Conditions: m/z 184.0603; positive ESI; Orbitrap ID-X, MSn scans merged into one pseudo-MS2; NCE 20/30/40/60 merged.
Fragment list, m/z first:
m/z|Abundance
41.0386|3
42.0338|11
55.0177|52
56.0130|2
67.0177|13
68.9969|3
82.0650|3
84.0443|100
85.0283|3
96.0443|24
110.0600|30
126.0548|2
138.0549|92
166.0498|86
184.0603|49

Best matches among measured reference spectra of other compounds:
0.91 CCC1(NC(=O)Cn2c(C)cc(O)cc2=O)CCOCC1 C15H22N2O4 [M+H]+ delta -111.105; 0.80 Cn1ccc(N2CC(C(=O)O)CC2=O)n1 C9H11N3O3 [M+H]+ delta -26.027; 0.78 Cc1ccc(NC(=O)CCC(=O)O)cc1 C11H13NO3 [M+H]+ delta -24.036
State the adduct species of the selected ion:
[M+H]+
Formula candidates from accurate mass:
C6H11F2NOS (+0.4 ppm), C8H9NO4 (-0.7 ppm)
Neutral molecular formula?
C8H9NO4
So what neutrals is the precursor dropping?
H2O (water) to 166.0498, CH2O2 (formic acid (or H2O + CO)) to 138.0549
Sum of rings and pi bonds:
5
Can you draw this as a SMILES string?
Cc1cc(O)cc(=O)n1CC(=O)O
